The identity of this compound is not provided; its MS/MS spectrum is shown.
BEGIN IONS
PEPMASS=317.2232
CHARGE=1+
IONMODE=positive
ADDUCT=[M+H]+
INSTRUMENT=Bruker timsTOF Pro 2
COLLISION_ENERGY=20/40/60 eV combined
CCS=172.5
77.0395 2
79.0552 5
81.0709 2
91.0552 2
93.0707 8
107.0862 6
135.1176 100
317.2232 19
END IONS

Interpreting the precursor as [M+H]+ gives M = 317.2232 - 1.0073, i.e. 316.2159 Da.
12 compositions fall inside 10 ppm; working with C19H28N2O2 (+2.7 ppm; RDBE 7).
Assigned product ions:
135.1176 C10H15+, loss of C9H14N2O2
107.0862 C8H11+, loss of C11H18N2O2
93.0707 C7H9+, loss of C12H20N2O2
79.0552 C6H7+, loss of C13H22N2O2
Pretty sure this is N-(adamantan-1-yl)-N-(2-cyanoethyl)-2-methyloxolane-3-carboxamide, C19H28N2O2, SMILES CC1OCCC1C(=O)N(CCC#N)C12CC3CC(CC(C3)C1)C2.
